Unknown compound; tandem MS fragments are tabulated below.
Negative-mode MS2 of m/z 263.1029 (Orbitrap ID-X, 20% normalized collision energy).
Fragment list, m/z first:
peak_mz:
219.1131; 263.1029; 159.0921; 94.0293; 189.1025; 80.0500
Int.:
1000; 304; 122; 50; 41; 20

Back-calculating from [M-H]-, 263.1029 + 1.0073 yields a neutral mass of 264.1102 Da.
Candidates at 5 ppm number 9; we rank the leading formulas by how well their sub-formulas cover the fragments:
C7H17N6O3P +0.8 ppm, 100%
C13H16N2O4 -3.1 ppm, 100%
C8H17ClN6O2 +0.1 ppm, 90%
Coverage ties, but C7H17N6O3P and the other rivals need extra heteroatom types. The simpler C13H16N2O4 is right (-3.1 ppm; RDBE 7).
Subformula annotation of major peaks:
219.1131 C12H15N2O2-, loss of carbon dioxide (CO2)
189.1025 C11H13N2O-, loss of C2H2O3
159.0921 C10H11N2-, loss of C3H4O4
94.0293 C5H4NO-, loss of C8H11NO3
Solution: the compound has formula C13H16N2O4 and SMILES COc1ccnc(C(=O)NC(CC2CC2)C(=O)O)c1.
